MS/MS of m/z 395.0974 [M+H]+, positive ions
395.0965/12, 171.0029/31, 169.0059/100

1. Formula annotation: C19H17ClF2N2O3
2. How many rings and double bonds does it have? 11
3. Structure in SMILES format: COc1ccc(Cl)cc1C(=O)N1CCN(C(=O)c2ccc(F)cc2F)CC1
4. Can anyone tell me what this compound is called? 1-(5-chloro-2-methoxybenzoyl)-4-(2,4-difluorobenzoyl)piperazine
5. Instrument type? Bruker timsTOF Pro 2
6. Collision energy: 20 eV
7. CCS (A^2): 192.4
